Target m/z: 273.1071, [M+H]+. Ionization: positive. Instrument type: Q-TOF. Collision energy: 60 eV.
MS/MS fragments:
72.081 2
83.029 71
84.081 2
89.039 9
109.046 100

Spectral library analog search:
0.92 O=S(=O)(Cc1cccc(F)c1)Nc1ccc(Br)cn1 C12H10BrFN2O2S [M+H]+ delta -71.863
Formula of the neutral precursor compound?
C12H17FN2O2S
Major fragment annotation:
109.046 C7H6F+, 89.039 C7H5+
Which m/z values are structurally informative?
109.046 = fluorobenzyl
In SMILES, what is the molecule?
Cc1c(F)cccc1S(=O)(=O)N1CC(N(C)C)C1
